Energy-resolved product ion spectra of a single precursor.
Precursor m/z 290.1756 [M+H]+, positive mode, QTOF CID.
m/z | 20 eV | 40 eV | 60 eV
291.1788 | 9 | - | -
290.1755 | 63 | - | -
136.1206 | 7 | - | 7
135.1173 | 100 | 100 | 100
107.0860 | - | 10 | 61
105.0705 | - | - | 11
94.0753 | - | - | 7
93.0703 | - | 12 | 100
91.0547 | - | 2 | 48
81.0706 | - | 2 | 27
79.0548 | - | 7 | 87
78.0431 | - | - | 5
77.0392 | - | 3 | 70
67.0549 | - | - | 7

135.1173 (C10H15+) is most intense at low collision energy but is overtaken by 93.0703 (C7H9+) at high collision energy.
Question: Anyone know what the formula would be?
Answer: C17H23NO3
Question: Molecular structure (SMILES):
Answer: c1cc(C(=O)NC23CC4CC(CC(C4)C2)C3)oc1COC
Question: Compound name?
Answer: N-(adamantan-1-yl)-5-(methoxymethyl)furan-2-carboxamide
